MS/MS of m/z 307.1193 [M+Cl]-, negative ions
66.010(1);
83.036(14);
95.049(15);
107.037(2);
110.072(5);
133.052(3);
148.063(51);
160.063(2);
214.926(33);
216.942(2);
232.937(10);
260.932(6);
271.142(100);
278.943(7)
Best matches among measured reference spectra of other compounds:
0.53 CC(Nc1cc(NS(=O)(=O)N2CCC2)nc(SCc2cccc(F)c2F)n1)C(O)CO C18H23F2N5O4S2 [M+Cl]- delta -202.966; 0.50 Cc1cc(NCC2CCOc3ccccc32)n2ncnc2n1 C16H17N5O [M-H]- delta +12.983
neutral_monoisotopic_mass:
272.1498
Which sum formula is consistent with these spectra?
C12H16N8
Assign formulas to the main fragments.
271.142 C12H15N8-; 148.063 C6H6N5-; 110.072 C5H8N3-; 95.049 C4H5N3-
Structure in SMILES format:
Cc1nnc(CCNc2cc(C)nc3ncnn23)n1C
Instrument:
Orbitrap ID-X, MSn scans merged into one pseudo-MS2
Which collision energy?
merged NCE 15/20/40/60
